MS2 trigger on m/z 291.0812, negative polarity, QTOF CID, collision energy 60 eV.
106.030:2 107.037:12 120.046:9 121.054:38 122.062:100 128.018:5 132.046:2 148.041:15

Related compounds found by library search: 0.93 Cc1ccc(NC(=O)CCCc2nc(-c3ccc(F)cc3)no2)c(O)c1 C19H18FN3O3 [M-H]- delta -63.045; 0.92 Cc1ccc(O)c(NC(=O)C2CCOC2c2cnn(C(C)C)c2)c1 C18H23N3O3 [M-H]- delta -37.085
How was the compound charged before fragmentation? [M-H]-
Exact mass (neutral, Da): 292.0882
Formula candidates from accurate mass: C14H16N2O3S (+1.1 ppm), C14H13FN2O4 (+8.7 ppm), C8H16ClF3N4O2 (-10.0 ppm); 48 CHNOPSFCl formulas within 10 ppm
What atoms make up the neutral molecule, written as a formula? C14H16N2O3S
Elemental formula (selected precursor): C14H15N2O3S-
Give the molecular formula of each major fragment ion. 148.041 C8H6NO2-; 122.062 C7H8NO-; 121.054 C7H7NO-; 120.046 C7H6NO-; 107.037 C6H5NO-
Substructures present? amide; phenol; benzene ring; thiazole
Deduced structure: Cc1cccc(O)c1NC(=O)Cn1c(C)c(C)sc1=O
